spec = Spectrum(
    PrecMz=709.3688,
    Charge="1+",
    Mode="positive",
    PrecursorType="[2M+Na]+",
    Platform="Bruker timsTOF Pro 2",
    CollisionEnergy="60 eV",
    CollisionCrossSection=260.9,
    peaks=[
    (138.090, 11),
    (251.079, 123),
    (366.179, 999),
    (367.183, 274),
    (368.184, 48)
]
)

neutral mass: 343.1896
formula: C19H25N3O3
precursor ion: C38H50N6NaO6+
fragments: 366.179 C19H25N3NaO3+; 251.079 C13H12N2NaO2+
groups: alcohol; urea; benzene ring; piperidine
smiles: C(O)C1CCCN(C(=O)NCCc2coc(-c3ccc(C)cc3)n2)C1
